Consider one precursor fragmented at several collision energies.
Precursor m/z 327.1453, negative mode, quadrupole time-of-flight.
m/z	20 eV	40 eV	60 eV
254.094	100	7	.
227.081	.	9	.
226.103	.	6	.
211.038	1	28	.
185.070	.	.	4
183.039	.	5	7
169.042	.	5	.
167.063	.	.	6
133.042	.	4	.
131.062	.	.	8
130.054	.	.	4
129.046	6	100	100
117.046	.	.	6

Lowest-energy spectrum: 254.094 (C14H12N3O2-) on top. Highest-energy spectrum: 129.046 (C8H5N2-) on top.
1. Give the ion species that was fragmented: [M-H]-
2. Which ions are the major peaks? 254.094 C14H12N3O2-; 129.046 C8H5N2-
3. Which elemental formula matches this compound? C17H20N4O3
4. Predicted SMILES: CNC(=O)CC1(O)CCCN(C(=O)c2ccnc3ccncc23)C1
